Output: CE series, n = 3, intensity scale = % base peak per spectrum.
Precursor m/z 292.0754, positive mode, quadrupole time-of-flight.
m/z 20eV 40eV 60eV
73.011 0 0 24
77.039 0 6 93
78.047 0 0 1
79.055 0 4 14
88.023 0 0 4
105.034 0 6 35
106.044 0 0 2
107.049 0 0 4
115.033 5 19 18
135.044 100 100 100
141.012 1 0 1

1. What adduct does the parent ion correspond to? [M+H]+
2. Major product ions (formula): 135.044 C8H7O2+; 115.033 C4H7N2S+; 105.034 C7H5O+; 79.055 C6H7+; 77.039 C6H5+
3. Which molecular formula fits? C13H13N3O3S
4. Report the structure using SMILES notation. Cc1cnc(NC(=O)NCc2ccc3c(c2)OCO3)s1
